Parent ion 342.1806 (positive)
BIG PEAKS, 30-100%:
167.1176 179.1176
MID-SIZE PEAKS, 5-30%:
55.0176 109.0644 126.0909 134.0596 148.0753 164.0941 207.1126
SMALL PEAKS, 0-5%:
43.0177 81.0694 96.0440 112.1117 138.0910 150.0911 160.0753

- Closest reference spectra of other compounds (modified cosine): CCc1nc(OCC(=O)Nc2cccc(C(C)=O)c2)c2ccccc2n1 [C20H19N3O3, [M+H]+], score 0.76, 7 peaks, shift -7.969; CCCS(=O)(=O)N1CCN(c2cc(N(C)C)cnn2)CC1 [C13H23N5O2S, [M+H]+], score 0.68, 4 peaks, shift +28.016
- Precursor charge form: [M+H]+
- Top-ranked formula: C19H23N3O3
- Parent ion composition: C19H24N3O3+
- Key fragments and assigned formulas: 179.1176 C10H15N2O+; 167.1176 C9H15N2O+; 164.0941 C9H12N2O+; 148.0753 C9H10NO+; 134.0596 C8H8NO+
- Present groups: amide; ketone; benzene ring; pyrimidine
- Any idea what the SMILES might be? CC(=O)c1cccc(NC(=O)Cn2c(C)nc(C(C)(C)C)cc2=O)c1
- Instrument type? Orbitrap ID-X
- Energy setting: NCE 60%
